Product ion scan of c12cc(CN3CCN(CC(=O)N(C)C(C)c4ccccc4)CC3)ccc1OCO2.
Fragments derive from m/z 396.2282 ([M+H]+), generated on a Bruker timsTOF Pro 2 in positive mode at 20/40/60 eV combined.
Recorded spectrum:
mzs = [135.0446, 396.2288, 233.1289, 77.0386, 97.0763, 105.0701, 260.1760, 79.0543, 105.0338, 292.1653, 155.1060]
intensities = [100, 40, 8, 6, 6, 5, 4, 3, 3, 2, 2]
ann = ["C8H7O2+", "C23H30N3O3+", "C13H17N2O2+", "C6H5+", "C5H9N2+", "C8H9+", "C15H22N3O+", "C6H7+", "C7H5O+", "C15H22N3O3+", ""]
Collision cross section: 197.5
